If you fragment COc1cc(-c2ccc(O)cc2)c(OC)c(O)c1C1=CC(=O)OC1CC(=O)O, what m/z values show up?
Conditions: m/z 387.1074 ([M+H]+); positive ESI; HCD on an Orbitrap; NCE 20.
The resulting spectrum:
strong (>30%): 341.102 [C19H17O6+]
medium (5-30%): 313.107 [C18H17O5+] 267.102 [C17H15O3+]
weak (<5%): 309.076 [C18H13O5+] 225.091 [C15H13O2+] 297.113 [C18H17O4+]
